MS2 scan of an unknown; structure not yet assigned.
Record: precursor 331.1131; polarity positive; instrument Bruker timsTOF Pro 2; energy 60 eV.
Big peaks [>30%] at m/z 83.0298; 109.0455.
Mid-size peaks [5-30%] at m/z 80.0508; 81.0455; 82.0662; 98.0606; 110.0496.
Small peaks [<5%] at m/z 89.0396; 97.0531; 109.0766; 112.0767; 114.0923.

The [M+H]+ assignment implies a neutral mass of 331.1131 - 1.0073 = 330.1058 Da.
The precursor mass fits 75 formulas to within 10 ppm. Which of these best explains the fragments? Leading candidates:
C14H17ClF2N4O -0.2 ppm, 100%
C13H17F2N4O2P +0.3 ppm, 100%
C9H14F4N6O3 -1.6 ppm, 100%
C12H13F3N6O2 +1.9 ppm, 100%
C14H19FN2O4S +2.6 ppm, 100%
C9H14F4N6O3 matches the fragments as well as C14H19FN2O4S; still, the formula is C14H19FN2O4S (+2.6 ppm, RDBE 6).
Subformula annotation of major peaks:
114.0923 C6H12NO+, loss of C8H8FNO3S
112.0767 C6H10NO+, loss of C8H10FNO3S
109.0455 C7H6F+, loss of C7H14N2O4S; fluorobenzyl
98.0606 C5H8NO+, loss of C9H12FNO3S
82.0662 C5H8N+, loss of C9H12FNO4S
Correct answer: COCC1(C(N)=O)CCCN1S(=O)(=O)c1cc(F)ccc1C with formula C14H19FN2O4S
